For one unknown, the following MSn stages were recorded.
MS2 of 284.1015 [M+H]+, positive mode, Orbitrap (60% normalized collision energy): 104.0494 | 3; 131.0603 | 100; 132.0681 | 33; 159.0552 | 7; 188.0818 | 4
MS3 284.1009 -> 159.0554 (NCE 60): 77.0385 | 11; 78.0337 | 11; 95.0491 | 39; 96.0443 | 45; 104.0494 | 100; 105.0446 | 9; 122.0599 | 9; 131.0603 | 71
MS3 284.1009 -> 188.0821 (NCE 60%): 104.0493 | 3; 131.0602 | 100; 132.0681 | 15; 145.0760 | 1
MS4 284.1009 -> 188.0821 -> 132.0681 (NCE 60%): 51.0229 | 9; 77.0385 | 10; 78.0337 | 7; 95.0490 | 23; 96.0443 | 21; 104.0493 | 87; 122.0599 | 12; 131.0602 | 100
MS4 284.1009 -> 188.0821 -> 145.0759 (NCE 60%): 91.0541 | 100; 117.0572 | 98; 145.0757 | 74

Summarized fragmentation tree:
C13H13F3N3O+ -(C4H6F3N)-> C9H7N2O+
C13H13F3N3O+ -(C3H3F3)-> C10H10N3O+ -(C2H2NO)-> C8H8N2+
C13H13F3N3O+ -(C3H3F3)-> C10H10N3O+ -(CHNO)-> C9H9N2+
Question: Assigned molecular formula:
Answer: C13H12F3N3O
Question: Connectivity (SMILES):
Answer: O=C(Cc1c[nH]c2ncccc12)N1CC(C(F)(F)F)C1
